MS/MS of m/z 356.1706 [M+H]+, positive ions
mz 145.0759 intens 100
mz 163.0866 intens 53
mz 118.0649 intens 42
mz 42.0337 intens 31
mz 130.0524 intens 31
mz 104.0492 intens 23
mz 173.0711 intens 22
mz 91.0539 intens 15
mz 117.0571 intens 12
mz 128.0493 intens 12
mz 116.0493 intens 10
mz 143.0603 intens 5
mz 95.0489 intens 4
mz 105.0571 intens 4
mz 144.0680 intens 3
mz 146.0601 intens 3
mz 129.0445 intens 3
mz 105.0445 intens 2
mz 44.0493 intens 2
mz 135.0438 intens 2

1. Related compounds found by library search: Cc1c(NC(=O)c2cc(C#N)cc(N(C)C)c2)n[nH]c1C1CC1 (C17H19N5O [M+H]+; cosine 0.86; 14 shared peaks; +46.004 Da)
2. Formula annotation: C18H21N5O3
3. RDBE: 11
4. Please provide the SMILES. CN1C(=O)NC2(CCN(C(=O)c3cc(C#N)cc(N(C)C)c3)CC2)C1=O
5. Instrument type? Orbitrap ID-X
6. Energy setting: NCE 60
